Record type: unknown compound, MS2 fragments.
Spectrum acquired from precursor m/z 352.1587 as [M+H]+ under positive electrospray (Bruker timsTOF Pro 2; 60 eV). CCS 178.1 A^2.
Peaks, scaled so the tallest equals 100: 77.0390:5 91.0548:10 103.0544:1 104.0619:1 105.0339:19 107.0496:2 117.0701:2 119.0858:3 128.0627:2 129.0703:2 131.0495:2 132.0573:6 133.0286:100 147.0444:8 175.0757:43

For [M+H]+ the neutral molecule weighs 352.1587 - 1.0073 = 351.1514.
formula_candidates=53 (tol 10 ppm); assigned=C18H25NO4S; error=+2.8 ppm; rdbe=7
Explaining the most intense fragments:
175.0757 C11H11O2+, loss of C7H15NO2S
147.0444 C9H7O2+, loss of C9H19NO2S
133.0286 C8H5O2+, loss of C10H21NO2S
132.0573 C9H8O+, loss of C9H18NO3S
105.0339 C7H5O+, loss of C11H21NO3S; benzoyl
91.0548 C7H7+, loss of C11H19NO4S
77.0390 C6H5+, loss of C12H21NO4S; phenyl
Likely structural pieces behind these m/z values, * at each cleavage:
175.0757 *C(=O)c1cccc2c1OCC2(C)C
We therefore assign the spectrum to CC1(C)COc2c(C(=O)N3CCCCC3CS(C)(=O)=O)cccc21, a compound of formula C18H25NO4S.
